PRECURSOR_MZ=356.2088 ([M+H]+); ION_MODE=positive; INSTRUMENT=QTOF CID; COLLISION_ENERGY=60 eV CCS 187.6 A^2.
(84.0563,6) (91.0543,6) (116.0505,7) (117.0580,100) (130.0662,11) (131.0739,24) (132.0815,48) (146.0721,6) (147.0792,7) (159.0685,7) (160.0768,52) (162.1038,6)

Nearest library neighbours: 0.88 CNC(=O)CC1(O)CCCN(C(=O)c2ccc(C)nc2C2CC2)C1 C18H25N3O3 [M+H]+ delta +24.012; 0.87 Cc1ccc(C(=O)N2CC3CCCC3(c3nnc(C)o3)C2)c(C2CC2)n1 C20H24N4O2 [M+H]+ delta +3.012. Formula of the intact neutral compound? C19H25N5O2. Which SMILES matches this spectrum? Cc1ccc(C(=O)NCC2CC(c3nncn3C)CC2O)c(C2CC2)n1.
